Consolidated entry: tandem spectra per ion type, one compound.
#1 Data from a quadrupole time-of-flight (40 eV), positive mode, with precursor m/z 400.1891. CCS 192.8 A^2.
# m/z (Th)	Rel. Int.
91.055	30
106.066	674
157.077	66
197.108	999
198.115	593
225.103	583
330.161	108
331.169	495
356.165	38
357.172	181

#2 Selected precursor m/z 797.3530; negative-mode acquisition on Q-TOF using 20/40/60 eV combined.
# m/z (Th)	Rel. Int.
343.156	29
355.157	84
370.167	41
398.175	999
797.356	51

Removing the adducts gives 399.1818 from 400.1891 as [M+H]+; 399.1801 from 797.3530 as [2M-H]-.
What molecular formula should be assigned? C22H21N7O
Assigned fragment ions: from the [2M-H]- precursor, 398.175 C22H20N7O-
Output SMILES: O=C(Nc1ccc(Cc2nnn[nH]2)cc1)C1CCn2c(cnc2-c2ccccc2)C1
